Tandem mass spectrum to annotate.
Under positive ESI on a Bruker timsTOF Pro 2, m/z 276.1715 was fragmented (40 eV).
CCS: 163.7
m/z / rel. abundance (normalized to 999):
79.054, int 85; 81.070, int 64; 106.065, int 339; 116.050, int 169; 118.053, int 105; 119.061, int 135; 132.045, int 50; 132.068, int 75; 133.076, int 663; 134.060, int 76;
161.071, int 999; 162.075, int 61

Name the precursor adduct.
[M+H]+
Top-ranked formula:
C15H21N3O2
Detected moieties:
alcohol, secondary amine, furan, pyrazole
SMILES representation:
Cc1ccc(-c2n[nH]cc2CNCC2(CCO)CC2)o1
